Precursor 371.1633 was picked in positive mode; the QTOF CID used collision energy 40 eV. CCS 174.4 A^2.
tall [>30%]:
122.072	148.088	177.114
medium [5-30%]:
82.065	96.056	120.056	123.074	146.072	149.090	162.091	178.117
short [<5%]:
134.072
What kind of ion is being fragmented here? [M+H]+. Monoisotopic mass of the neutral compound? 370.1554. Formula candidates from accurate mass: C13H22F4N6S (-0.7 ppm), C18H19FN6O2 (+1.8 ppm), C23H21F3O (+4.3 ppm), C20H25F3OS (-4.9 ppm), C12H23F5N2O5 (+8.9 ppm); 83 CHNOPSFCl formulas within 10 ppm. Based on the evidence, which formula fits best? C18H19FN6O2. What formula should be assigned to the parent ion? C18H20FN6O2+. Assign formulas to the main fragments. 134.072 C7H8N3+, 122.072 C6H8N3+, 120.056 C6H6N3+, 96.056 C4H6N3+, 82.065 C5H8N+. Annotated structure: Fc1ccc(OCc2noc(CN3CCN(c4ncccn4)CC3)n2)cc1.
